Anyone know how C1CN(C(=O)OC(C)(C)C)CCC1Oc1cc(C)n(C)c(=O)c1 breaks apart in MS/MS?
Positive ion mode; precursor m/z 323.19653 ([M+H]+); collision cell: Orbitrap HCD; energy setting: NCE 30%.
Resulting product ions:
83.08508 23
84.08029 101 C5H10N+
128.07002 49 C6H10NO2+
140.07008 999 C7H10NO2+
267.13394 300 C13H19N2O4+
